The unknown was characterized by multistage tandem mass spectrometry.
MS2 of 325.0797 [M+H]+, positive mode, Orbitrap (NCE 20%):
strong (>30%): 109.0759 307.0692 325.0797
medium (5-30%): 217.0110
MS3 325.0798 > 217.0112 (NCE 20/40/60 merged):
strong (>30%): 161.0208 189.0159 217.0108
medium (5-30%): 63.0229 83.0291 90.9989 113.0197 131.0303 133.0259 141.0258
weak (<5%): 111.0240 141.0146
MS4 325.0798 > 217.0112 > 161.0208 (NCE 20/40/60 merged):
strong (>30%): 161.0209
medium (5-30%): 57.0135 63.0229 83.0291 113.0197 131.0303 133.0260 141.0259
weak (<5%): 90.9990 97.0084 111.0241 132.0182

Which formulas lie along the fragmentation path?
C15H12F3N2O3+ -(C6H8N2)-> C9H4F3O3+ -(C2O2)-> C7H4F3O+
- what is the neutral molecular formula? C15H11F3N2O3
- Class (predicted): Benzene and substituted derivatives / Trifluoromethylbenzenes
- Enter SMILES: Cc1cccc(NC(=O)c2ccc(C(F)(F)F)cc2C(=O)O)n1
